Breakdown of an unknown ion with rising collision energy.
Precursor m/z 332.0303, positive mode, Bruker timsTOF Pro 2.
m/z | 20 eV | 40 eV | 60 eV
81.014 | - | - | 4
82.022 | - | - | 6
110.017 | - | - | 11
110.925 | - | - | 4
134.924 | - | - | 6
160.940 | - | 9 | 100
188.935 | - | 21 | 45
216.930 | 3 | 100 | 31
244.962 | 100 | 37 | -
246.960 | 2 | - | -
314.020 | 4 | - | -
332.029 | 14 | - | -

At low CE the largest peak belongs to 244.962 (C9H7BrFO2+); by high CE, 160.940 (C5H3BrF+) is largest.
Q: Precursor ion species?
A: [M+H]+
Q: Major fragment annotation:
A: 244.962 C9H7BrFO2+; 216.930 C7H3BrFO2+; 188.935 C6H3BrFO+; 160.940 C5H3BrF+
Q: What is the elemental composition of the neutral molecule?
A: C13H15BrFNO3
Q: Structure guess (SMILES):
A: CCOc1ccc(Br)c(C(=O)NC2CC(O)C2)c1F
